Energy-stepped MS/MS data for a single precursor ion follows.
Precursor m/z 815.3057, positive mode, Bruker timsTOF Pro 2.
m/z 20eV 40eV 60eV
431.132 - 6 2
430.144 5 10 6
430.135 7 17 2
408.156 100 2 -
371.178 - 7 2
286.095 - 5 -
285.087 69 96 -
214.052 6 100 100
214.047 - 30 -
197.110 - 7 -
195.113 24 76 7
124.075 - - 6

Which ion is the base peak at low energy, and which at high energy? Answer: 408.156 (C22H22N3O5+) and 214.052 (C12H8NO3+), respectively.
1. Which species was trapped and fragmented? [2M+H]+
2. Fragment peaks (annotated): 408.156 C22H22N3O5+, 285.087 C15H13N2O4+, 214.052 C12H8NO3+, 195.113 C10H15N2O2+
3. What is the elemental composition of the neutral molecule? C22H21N3O5
4. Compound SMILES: COc1ccc(NC(=O)C(C)NC(=O)c2ccccc2NC(=O)c2ccco2)cc1
